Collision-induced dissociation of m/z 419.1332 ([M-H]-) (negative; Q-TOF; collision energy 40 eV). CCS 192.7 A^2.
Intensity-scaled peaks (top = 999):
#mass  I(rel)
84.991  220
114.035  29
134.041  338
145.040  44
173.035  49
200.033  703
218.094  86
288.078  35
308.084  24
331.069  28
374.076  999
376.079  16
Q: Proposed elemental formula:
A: C20H19F3N4O3
Q: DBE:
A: 12
Q: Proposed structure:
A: CN(C)C(=O)Nc1cccc(CNC(=O)c2cc3c(OC(F)(F)F)cccc3[nH]2)c1
